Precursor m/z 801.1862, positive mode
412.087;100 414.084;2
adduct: [2M+Na]+
formula: C17H19N5O2S2
precursor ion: C34H38N10NaO4S4+
rdbe: 11
instrument: Bruker timsTOF Pro 2
collision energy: 20 eV
ccs: 258.4
